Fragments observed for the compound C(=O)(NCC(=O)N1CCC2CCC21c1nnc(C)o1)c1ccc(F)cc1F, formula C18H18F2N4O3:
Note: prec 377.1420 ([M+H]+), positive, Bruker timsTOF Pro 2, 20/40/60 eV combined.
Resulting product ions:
MZ	I(rel)
82.066	13
96.082	41
99.056	2
113.021	5
121.077	8
138.103	12
139.087	3
141.016	89
170.042	10
180.114	100
198.036	8
377.143	13
CCS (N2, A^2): 184.2
